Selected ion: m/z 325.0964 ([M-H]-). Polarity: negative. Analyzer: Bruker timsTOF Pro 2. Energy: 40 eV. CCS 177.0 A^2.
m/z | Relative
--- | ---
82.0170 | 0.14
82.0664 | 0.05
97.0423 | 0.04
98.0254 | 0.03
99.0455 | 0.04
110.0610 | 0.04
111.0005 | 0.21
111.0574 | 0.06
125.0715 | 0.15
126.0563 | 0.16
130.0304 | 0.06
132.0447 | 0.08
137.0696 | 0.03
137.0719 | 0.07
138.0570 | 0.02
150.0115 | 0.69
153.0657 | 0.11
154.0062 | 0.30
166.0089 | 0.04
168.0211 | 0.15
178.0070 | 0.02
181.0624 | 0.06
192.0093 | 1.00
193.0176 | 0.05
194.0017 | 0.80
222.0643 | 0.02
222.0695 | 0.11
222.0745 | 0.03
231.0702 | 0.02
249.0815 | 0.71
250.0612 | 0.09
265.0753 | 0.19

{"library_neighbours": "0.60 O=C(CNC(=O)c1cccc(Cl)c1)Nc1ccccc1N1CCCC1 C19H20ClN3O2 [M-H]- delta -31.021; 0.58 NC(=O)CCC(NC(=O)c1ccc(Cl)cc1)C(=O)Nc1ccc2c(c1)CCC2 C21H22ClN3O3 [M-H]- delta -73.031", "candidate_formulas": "C15H19ClN2O4 (+1.0 ppm), C11H20F2N4OS2 (-3.0 ppm), C18H18ClF3 (-3.8 ppm), C11H12F2N8O2 (-4.5 ppm), C15H19ClF4O (-7.3 ppm); 63 CHNOPSFCl formulas within 10 ppm", "formula": "C15H19ClN2O4", "fragments": "265.0753 C13H14ClN2O2-; 249.0815 C13H14ClN2O-; 194.0017 C9H5ClNO2-; 168.0211 C8H7ClNO-; 154.0062 C7H5ClNO-; 150.0115 C8H5ClN-; 126.0563 C6H8NO2-; 111.0005 C6H4Cl-", "smiles": "CCC(C)(NC(=O)CNC(=O)c1cccc(Cl)c1)C(=O)OC"}
